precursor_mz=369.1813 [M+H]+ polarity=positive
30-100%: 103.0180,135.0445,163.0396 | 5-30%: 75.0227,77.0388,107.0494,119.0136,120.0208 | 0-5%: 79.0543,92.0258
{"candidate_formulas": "C21H24N2O4 (+1.1 ppm), C14H21F5N6 (-2.1 ppm), C15H25N6O3P (+3.9 ppm), C18H34ClFS2 (-9.3 ppm); 70 CHNOPSFCl formulas within 10 ppm", "formula": "C21H24N2O4", "precursor_ion": "C21H25N2O4+", "fragments": "163.0396 C9H7O3+, 135.0445 C8H7O2+, 120.0208 C7H4O2+, 103.0180 C7H3O+, 75.0227 C6H3+", "diagnostic_ions": "77.0388 = phenyl", "groups": "ester; amide; methoxy; tertiary amine; benzene ring; morpholine", "smiles": "COC(=O)c1ccc(C(=O)NCc2ccc(CN3CCOCC3)cc2)cc1", "name": "methyl 4-[({4-[(morpholin-4-yl)methyl]phenyl}methyl)carbamoyl]benzoate", "instrument": "Bruker timsTOF Pro 2", "collision_energy": "60 eV", "ccs": "191.9"}
